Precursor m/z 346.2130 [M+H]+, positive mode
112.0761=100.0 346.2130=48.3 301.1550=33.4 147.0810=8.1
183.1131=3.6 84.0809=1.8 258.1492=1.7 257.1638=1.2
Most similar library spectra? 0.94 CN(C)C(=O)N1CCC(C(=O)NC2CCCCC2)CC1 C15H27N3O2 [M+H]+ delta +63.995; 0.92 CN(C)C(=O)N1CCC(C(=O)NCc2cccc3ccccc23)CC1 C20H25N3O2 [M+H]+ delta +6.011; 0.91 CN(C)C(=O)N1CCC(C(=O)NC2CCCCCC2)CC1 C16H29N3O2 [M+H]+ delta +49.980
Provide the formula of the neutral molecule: C19H27N3O3
Key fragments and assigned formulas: 301.1550 C17H21N2O3+, 183.1131 C9H15N2O2+, 147.0810 C10H11O+, 112.0761 C6H10NO+
What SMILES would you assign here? CC(NC(=O)C1CCN(C(=O)N(C)C)CC1)C1COc2ccccc21
Which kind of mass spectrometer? Bruker timsTOF Pro 2
Which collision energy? 20 eV
CCS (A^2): 176.2
